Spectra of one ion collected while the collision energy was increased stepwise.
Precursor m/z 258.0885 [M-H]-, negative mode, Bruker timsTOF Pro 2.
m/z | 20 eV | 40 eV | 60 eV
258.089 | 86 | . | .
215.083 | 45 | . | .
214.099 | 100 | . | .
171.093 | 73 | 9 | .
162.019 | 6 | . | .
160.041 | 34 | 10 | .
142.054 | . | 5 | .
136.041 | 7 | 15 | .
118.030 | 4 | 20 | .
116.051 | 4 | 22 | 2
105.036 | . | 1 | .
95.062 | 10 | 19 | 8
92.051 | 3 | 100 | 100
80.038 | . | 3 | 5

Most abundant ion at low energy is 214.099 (C12H12N3O-); at high energy it is 92.051 (C6H6N-).
Q: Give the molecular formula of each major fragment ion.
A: 214.099 C12H12N3O-; 136.041 C7H6NO2-; 118.030 C7H4NO-; 95.062 C5H7N2-; 92.051 C6H6N-
Q: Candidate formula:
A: C13H13N3O3
Q: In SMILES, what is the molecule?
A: CCc1cc(C(=O)Nc2ccc(C(=O)O)cc2)n[nH]1
